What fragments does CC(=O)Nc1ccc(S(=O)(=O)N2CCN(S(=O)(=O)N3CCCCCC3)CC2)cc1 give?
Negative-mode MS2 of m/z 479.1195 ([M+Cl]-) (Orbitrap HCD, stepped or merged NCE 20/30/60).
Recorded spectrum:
abundant, over 30%: 443.1423 [C18H27N4O5S2-], 333.0708, 197.0143, 149.0473, 133.0525. less abundant, 5 to 30%: 479.1158, 304.0309, 282.0906, 220.0631, 158.9913, 155.0035, 122.0241, 79.9567 [O3S-].
